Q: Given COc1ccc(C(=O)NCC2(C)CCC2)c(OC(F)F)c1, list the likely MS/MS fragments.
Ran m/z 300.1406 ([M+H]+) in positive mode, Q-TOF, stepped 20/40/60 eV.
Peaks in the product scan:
[95.0498]=9
[108.0211]=4
[151.0397]=100
[178.0509]=2
[198.0573]=73
[201.0366]=3
[280.1347]=33
[300.1414]=15
